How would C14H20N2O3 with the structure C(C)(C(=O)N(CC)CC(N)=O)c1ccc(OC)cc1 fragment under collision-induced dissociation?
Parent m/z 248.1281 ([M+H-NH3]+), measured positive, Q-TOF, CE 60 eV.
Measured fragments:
- (77.0394) 100 "C6H5+"
- (79.0550) 65 "C6H7+"
- (90.0469) 2 "C7H6+"
- (91.0549) 77 "C7H7+"
- (92.0266) 4 "C6H4O+"
- (94.0425) 4 "C6H6O+"
- (102.0471) 6 "C8H6+"
- (103.0549) 82 "C8H7+"
- (105.0705) 66 "C8H9+"
- (108.0574) 5 "C7H8O+"
- (109.0658) 2 "C7H9O+"
- (119.0497) 13 "C8H7O+"
- (120.0576) 31 "C8H8O+"
- (135.0811) 22 "C9H11O+"
